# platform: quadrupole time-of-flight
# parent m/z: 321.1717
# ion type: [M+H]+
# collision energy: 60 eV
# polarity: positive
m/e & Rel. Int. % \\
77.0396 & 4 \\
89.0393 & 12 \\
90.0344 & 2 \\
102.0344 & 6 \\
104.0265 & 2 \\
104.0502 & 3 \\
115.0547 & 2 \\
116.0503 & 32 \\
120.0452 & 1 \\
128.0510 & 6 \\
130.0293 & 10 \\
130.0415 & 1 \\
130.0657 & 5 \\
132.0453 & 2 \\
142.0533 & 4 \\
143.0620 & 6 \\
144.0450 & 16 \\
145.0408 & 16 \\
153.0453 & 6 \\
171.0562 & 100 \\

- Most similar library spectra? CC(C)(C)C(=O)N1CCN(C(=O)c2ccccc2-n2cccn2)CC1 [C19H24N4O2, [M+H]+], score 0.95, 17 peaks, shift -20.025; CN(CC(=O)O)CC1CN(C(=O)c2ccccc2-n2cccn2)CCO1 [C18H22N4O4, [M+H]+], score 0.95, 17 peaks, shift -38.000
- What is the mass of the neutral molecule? 320.1637
- Give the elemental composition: C19H20N4O
- Peak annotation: 171.0562 C10H7N2O+, 144.0450 C9H6NO+, 130.0293 C8H4NO+, 116.0503 C8H6N+, 89.0393 C7H5+
- Proposed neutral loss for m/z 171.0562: C9H14N2
- Inferred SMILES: N(C)(C)Cc1ccccc1NC(=O)c1ccccc1-n1cccn1
